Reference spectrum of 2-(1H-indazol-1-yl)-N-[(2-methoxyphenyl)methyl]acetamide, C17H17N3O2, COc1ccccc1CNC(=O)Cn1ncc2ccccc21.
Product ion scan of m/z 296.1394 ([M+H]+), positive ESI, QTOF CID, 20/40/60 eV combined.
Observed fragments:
# mz,intensity
65.0385,5
77.0384,3
91.0543,100
93.0700,8
121.0650,98
131.0611,4
145.0764,2
188.0819,7
251.1180,3
296.1392,5
